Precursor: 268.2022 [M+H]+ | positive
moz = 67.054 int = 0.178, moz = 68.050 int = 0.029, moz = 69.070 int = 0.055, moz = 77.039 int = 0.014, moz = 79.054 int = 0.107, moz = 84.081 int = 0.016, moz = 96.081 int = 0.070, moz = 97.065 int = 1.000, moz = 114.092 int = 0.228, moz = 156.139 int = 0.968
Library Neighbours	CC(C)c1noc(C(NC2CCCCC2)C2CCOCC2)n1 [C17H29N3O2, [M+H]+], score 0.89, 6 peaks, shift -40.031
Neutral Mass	267.1947
Formula	C14H25N3O2
Groups	secondary amine
Smiles	n1c(C(C)C)noc1C(NC(C)C)C1CCOCC1
Instrument	Bruker timsTOF Pro 2
Collision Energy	40 eV
Ccs	162.6
